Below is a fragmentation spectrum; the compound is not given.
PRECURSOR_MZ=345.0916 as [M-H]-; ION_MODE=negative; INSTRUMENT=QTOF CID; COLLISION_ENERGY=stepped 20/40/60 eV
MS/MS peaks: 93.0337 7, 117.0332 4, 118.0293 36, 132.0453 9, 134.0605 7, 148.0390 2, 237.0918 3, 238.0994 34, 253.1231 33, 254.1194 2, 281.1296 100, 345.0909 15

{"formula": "C17H18N2O4S", "rdbe": "10", "smiles": "COc1ccc(CNS(=O)(=O)Cc2noc3ccccc23)cc1C"}
